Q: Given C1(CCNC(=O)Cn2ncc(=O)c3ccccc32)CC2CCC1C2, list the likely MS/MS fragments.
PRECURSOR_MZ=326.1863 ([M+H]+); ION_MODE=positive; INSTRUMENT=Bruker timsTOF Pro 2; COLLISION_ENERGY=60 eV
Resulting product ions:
Large, over 30% at m/z 147.056.
Medium, 5 to 30% at m/z 77.039, 79.054, 92.049, 95.086, 104.050, 106.065, 132.045, 161.071.
Small, up to 5% at m/z 65.040, 81.070, 91.055, 93.071, 143.060, 146.049, 187.051.
CCS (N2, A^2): 185.9
